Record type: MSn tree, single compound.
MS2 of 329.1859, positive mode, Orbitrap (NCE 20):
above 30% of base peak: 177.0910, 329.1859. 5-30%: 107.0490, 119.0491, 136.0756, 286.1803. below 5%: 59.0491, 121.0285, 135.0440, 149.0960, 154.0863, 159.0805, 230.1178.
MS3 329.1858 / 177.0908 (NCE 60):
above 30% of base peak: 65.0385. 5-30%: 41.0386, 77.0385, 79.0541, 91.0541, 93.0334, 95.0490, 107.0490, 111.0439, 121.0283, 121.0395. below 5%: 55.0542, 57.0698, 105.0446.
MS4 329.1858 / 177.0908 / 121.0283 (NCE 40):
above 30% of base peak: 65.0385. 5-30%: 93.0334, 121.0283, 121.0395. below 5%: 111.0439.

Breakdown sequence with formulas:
C19H25N2O3+, minus C8H12N2O gives C11H13O2+, minus C4H8 gives C7H5O2+
- What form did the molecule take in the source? [M+H]+
- Determine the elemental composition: C19H24N2O3
- Which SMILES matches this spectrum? CCCCOc1ccccc1C(=O)Nc1onc2c1CC(C)CC2
- Assigned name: 2-butoxy-N-(5-methyl-4,5,6,7-tetrahydro-2,1-benzoxazol-3-yl)benzamide
